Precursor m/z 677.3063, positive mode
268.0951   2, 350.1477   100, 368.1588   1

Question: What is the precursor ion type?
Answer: [2M+Na]+
Question: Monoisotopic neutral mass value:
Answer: 327.1583
Question: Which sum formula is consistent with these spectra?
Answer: C18H21N3O3
Question: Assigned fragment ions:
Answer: 350.1477 C18H21N3NaO3+
Question: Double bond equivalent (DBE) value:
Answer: 10
Question: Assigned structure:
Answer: Cc1ccccc1C(=O)N1CCOC(C)C1c1nc(C2CC2)no1
Question: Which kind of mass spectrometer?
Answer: Bruker timsTOF Pro 2
Question: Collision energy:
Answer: 40 eV
Question: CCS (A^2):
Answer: 252.9
